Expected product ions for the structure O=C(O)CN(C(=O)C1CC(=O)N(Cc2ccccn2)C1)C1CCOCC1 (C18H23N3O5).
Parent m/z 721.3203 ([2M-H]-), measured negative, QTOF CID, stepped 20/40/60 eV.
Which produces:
158.0818[7.0] 173.0721[5.0] 196.0997[2.4] 201.0667[7.7] 203.0831[5.9] 316.1655[8.3] 360.1563[100.0]
CCS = 261.1
